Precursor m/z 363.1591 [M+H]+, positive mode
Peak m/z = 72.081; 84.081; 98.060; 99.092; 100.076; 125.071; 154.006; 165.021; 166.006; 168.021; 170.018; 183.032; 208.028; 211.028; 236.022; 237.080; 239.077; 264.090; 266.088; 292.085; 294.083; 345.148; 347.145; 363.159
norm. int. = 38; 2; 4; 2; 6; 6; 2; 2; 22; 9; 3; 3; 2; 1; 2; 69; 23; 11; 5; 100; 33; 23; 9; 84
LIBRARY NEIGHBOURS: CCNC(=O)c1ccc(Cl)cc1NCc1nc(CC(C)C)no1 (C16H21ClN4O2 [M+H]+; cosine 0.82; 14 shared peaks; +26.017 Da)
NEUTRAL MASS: 362.1510
FORMULA: C18H23ClN4O2
FRAGMENTS: 345.148 C18H22ClN4O+; 292.085 C14H15ClN3O2+; 264.090 C13H15ClN3O+; 237.080 C12H14ClN2O+; 168.021 C8H7ClNO+; 166.006 C8H5ClNO+; 125.071 C6H9N2O+; 72.081 C4H10N+
SMILES: CC(C)Cc1noc(CNc2cc(Cl)ccc2C(=O)N2CCCC2)n1
INSTRUMENT: Bruker timsTOF Pro 2
COLLISION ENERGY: 20 eV
CCS: 185.8
